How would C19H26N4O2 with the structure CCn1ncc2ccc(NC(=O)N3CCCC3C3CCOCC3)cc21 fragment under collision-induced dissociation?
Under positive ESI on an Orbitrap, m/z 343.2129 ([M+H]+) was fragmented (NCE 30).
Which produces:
188.0818:100  156.1382:58  182.1176:32  162.1026:8  70.0650:7  98.0600:5  343.2126:5  93.0698:4  154.1225:4  95.0854:3  119.0855:3  137.0961:3  121.1011:3  164.1070:2  109.1012:2  79.0542:2
